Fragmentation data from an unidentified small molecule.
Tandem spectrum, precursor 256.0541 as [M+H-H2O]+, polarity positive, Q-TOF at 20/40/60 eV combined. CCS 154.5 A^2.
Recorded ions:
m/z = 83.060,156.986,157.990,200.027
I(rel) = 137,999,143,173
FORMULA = C12H13ClFNO3
SMILES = CC(NC(=O)c1ccc(F)c(Cl)c1)C(C)C(=O)O
